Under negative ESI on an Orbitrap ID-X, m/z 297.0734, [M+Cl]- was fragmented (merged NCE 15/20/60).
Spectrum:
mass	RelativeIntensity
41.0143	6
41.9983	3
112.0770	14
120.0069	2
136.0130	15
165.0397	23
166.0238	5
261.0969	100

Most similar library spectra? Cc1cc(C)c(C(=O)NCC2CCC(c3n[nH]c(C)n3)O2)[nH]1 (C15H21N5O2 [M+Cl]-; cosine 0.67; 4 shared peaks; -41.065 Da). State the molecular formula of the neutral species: C10H13F3N4O. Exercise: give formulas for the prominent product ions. 261.0969 C10H12F3N4O-; 165.0397 C4H4F3N4-; 136.0130 C3HF3N3-. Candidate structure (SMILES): O=C(NCc1nc(C(F)(F)F)n[nH]1)C1CCCC1.
